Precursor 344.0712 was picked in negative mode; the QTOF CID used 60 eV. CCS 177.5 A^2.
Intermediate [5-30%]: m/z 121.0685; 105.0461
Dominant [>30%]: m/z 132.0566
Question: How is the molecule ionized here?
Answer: [M-H]-
Question: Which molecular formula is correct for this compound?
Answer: C16H15N3O4S
Question: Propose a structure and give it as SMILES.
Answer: Cc1cc(S(=O)(=O)NCc2ccc(C#N)cn2)cc(C(=O)O)c1C
